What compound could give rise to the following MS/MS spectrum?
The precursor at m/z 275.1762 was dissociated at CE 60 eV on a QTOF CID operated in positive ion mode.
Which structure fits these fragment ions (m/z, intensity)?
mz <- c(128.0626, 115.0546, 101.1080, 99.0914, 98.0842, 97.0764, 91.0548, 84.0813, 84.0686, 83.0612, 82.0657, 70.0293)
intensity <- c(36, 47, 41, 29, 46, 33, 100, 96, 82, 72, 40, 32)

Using [M+H]+, the arithmetic 275.1762 - 1.0073 gives 274.1689 Da for M.
Even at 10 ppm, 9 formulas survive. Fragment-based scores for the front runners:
C9H22N8S +0.4 ppm, 83%
C16H22N2O2 +2.9 ppm, 100%
C9H19FN8O +8.5 ppm, 93%
Fragment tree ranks C16H22N2O2 first (+2.9 ppm, RDBE 7).
Which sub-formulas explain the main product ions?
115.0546 C9H7+, loss of C7H16N2O2
101.1080 C5H13N2+, loss of C11H10O2
98.0842 C5H10N2+, loss of C11H13O2
91.0548 C7H7+, loss of C9H16N2O2; benzyl/tropylium
84.0813 C5H10N+, loss of C11H13NO2
84.0686 C4H8N2+, loss of C12H15O2
83.0612 C4H7N2+, loss of C12H16O2
The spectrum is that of (3R)-3-methyl-1-[(2RS,3RS)-2-phenyloxolane-3-carbonyl]piperazine, C16H22N2O2, SMILES CC1CN(C(=O)C2CCOC2c2ccccc2)CCN1.
